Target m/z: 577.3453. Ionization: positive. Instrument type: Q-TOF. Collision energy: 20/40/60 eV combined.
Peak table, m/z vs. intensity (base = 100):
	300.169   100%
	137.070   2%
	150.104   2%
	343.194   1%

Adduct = [2M+Na]+
Neutral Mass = 277.1790
Formula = C15H23N3O2
Fragments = 300.169 C15H23N3NaO2+
Smiles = CCn1cc(CC(=O)N2CCOCC2C2CCC2)cn1
Name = 1-(3-cyclobutylmorpholin-4-yl)-2-(1-ethyl-1H-pyrazol-4-yl)ethan-1-one
